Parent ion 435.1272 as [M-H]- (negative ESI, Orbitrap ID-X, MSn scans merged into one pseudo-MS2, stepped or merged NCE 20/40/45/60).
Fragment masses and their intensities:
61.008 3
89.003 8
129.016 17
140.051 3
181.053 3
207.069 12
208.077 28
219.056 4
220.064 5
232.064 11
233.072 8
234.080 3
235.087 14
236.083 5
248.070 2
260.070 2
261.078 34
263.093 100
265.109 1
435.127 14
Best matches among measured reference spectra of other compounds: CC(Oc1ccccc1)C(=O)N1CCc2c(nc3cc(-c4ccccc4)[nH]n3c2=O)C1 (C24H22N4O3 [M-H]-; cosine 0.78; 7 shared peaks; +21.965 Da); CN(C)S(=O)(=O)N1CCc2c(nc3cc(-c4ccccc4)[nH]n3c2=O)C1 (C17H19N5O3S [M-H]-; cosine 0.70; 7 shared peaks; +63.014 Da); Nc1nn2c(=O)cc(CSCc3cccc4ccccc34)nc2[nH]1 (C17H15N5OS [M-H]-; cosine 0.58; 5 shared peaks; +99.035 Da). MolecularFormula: C23H18F2N4O3. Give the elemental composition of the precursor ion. C23H17F2N4O3-. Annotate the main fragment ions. 263.093 C15H11N4O-, 261.078 C15H9N4O-, 235.087 C15H11N2O-, 232.064 C15H8N2O-, 129.016 C6H3F2O-. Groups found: amide; benzene ring; pyrazole; pyrimidine; aryl fluoride. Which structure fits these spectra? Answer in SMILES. O=C(COc1ccc(F)c(F)c1)N1CCc2c(nc3cc(-c4ccccc4)[nH]n3c2=O)C1.
